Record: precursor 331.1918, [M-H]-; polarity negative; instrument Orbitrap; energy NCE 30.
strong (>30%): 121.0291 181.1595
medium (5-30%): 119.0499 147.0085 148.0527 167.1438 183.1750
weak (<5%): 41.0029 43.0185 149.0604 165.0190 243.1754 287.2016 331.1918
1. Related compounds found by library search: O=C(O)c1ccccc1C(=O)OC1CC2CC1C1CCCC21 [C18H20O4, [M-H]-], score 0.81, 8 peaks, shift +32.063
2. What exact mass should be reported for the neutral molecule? 332.1988
3. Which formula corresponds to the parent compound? C20H28O4
4. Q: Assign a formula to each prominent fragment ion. 183.1750 C12H23O-, 181.1595 C12H21O-, 167.1438 C11H19O-, 165.0190 C8H5O4-, 148.0527 C9H8O2-, 147.0085 C8H3O3-, 121.0291 C7H5O2-, 119.0499 C8H7O-
5. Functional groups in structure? carboxylic acid; ester; benzene ring
6. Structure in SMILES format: CCCCC1CCC(C(C)OC(=O)c2ccccc2C(=O)O)CC1
